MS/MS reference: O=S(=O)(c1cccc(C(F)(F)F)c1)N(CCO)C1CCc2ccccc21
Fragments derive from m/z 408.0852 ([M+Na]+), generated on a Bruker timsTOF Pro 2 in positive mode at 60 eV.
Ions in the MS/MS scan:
strong (>30%): 115.0544 [C9H7+] 117.0704 [C9H9+]
medium (5-30%): 91.0538 [C7H7+] 207.0328
weak (<5%): 135.0366
CCS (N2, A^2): 191.7
